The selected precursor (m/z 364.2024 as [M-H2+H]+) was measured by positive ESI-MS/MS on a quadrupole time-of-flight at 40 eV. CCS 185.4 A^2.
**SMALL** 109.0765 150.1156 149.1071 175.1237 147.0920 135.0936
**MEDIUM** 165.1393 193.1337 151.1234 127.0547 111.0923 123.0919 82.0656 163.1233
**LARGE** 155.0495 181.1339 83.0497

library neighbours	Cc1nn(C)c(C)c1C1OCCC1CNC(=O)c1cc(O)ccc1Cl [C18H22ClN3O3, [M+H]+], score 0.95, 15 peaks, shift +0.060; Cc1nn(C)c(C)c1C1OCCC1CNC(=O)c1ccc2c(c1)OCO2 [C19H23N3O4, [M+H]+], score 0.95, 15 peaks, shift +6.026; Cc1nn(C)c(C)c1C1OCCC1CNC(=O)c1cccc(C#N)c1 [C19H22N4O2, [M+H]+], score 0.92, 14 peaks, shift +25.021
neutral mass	365.2103
candidate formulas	C14H29ClFN7O (+0.4 ppm), C22H27N3O2 (+1.2 ppm), C27H27N (-9.8 ppm); 35 CHNOPSFCl formulas within 10 ppm
formula	C22H27N3O2
fragments	193.1337 C11H17N2O+, 181.1339 C10H17N2O+, 165.1393 C10H17N2+, 155.0495 C11H7O+, 83.0497 C5H7O+
smiles	Cc1nn(C)c(C)c1C1OCCC1CNC(=O)c1ccc2c(c1)CCC=C2
